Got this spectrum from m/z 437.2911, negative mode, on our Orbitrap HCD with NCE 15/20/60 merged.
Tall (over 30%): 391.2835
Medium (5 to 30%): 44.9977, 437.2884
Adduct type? [M+HCOO]-. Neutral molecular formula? C24H40O4. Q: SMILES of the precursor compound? CC(CCC(=O)O)C1CCC2C3C(O)CC4CC(O)CCC4(C)C3CCC12C.
